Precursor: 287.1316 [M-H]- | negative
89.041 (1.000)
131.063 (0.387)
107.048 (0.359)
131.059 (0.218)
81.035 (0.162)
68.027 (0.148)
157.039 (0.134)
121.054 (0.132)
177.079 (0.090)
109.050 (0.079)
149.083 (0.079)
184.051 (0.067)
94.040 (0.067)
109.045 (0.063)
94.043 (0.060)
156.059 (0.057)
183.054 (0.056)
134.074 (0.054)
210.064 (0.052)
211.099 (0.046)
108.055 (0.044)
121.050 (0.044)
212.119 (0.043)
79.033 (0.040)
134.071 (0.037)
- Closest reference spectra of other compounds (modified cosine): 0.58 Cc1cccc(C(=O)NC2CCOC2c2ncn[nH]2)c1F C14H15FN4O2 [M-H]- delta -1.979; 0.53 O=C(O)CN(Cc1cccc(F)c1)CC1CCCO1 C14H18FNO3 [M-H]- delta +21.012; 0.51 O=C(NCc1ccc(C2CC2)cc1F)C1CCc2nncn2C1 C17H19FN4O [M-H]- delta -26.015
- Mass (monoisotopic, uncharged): 288.1386
- Molecular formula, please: C15H17FN4O
- Annotated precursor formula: C15H16FN4O-
- Label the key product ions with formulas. 177.079 C8H9N4O-, 109.050 C4H5N4-, 81.035 C5H5O-
- Structural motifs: amide, benzene ring, piperidine, aryl fluoride
- Report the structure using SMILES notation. Cc1ccc(C(=O)N2CCCCC2c2nnc[nH]2)c(F)c1
- Which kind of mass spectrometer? Bruker timsTOF Pro 2
- Collision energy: 60 eV
- Collision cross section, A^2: 169.5
